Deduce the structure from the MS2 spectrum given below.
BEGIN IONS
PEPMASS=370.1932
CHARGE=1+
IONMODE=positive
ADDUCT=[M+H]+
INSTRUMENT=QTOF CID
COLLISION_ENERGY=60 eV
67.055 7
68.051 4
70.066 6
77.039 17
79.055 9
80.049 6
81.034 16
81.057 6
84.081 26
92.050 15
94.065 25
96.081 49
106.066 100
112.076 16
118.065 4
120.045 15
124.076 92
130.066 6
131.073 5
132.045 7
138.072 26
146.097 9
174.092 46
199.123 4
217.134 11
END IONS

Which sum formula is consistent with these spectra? C21H24FN3O2. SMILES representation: Cc1ccc(F)cc1NC(=O)CN1CCC(C(=O)Nc2ccccc2)CC1.
